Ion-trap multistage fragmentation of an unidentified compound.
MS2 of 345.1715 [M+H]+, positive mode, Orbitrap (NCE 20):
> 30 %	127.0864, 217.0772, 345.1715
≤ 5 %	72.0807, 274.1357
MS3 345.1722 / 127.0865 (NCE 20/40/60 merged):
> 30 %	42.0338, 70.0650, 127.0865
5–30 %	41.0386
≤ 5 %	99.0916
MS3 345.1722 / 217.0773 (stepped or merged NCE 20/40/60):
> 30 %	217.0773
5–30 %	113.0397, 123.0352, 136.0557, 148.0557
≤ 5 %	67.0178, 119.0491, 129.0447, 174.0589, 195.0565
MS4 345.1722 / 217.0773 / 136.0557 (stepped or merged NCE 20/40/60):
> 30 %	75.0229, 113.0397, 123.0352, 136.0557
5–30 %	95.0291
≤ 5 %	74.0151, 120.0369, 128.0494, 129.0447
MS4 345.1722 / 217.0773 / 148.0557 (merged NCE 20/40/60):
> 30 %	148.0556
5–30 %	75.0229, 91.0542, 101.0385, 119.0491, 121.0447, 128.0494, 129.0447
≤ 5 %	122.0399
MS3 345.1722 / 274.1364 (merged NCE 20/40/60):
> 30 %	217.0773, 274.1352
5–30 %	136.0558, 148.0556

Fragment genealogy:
C18H22FN4O2+, minus C12H11FN2O gives C6H11N2O+
C18H22FN4O2+, minus C6H12N2O gives C12H10FN2O+
Question: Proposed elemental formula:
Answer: C18H21FN4O2
Question: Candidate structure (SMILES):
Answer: Cc1nn(-c2ccc(F)cc2)c(C)c1C(=O)N1CC(=O)N(C)C(C)C1
